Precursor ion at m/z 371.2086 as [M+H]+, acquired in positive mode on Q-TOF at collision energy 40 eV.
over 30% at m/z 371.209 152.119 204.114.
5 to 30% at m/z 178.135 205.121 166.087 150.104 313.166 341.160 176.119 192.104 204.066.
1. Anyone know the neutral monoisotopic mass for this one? 370.2005
2. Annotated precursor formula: C20H27N4O3+
3. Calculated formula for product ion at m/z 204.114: C11H14N3O+
4. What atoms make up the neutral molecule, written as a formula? C20H26N4O3
5. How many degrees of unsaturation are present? 10
6. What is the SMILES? CCc1nc(C)cc(N(C)C2CCN(c3cc(OC)cc(OC)c3)C2=O)n1
